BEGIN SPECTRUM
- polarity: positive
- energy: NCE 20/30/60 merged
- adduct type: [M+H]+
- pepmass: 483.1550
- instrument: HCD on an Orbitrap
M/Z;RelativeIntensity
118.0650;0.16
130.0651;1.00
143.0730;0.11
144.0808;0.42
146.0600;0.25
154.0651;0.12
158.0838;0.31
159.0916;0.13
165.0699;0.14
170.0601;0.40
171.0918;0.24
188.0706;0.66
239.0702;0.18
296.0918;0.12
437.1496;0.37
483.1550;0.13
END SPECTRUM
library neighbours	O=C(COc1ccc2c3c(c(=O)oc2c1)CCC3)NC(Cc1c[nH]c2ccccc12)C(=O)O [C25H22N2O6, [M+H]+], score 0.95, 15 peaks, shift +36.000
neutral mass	482.1478
candidate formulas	C28H22N2O6 (-0.1 ppm), C16H20ClF5N10 (-0.8 ppm), C29H20F6 (+1.7 ppm); 189 CHNOPSFCl formulas within 5 ppm
formula	C28H22N2O6
precursor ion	C28H23N2O6+
fragments	437.1496 C27H21N2O4+, 188.0706 C11H10NO2+, 170.0601 C11H8NO+, 144.0808 C10H10N+, 130.0651 C9H8N+
class	Neoflavones
smiles	O=C(COc1ccc2c(-c3ccccc3)cc(=O)oc2c1)NC(Cc1c[nH]c2ccccc12)C(=O)O
